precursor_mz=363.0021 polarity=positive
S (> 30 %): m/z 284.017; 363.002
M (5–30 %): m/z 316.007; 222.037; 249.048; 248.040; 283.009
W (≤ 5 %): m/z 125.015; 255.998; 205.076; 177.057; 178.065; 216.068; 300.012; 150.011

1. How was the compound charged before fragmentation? [M+H]+
2. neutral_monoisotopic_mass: 361.9950
3. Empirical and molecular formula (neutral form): C16H11ClN2O2S2
4. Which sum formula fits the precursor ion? C16H12ClN2O2S2+
5. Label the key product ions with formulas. 284.017 C15H9ClN2S+; 249.048 C15H9N2S+; 248.040 C15H8N2S+
6. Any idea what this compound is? 2-(4-chlorophenyl)imidazo[2,1-b][1,3]benzothiazol-7-yl methyl sulfone
7. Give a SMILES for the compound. CS(=O)(=O)c1ccc2c(c1)sc1nc(-c3ccc(Cl)cc3)cn12
8. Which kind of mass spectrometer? Orbitrap ID-X, MSn scans merged into one pseudo-MS2
9. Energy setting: stepped or merged NCE 20/40/60
